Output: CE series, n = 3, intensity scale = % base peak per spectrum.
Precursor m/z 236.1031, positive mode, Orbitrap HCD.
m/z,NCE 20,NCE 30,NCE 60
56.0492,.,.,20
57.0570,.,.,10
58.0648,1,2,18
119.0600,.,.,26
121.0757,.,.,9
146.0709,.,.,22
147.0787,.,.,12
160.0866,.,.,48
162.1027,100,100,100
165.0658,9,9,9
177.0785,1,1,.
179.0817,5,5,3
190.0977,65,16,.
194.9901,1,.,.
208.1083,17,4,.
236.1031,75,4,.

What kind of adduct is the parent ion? [M+H]+
Label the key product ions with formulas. 208.1083 C10H14N3O2+; 190.0977 C10H12N3O+; 162.1027 C9H12N3+; 160.0866 C9H10N3+; 147.0787 C8H9N3+; 146.0709 C8H8N3+; 119.0600 C7H7N2+; 58.0648 C3H8N+
What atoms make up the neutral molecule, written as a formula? C11H13N3O3
Structure, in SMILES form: CN1CCN(c2cccc(C(=O)O)n2)CC1=O
